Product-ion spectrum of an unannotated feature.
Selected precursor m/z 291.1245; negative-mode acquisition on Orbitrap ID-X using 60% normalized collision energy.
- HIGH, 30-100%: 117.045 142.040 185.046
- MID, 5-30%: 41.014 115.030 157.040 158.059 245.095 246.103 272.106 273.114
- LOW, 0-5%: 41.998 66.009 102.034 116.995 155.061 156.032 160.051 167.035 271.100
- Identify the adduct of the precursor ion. [M-H]-
- Assigned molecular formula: C17H16N4O
- Putative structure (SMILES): Cc1cc(C)cc(C(=O)Nc2ccccc2-c2ncn[nH]2)c1
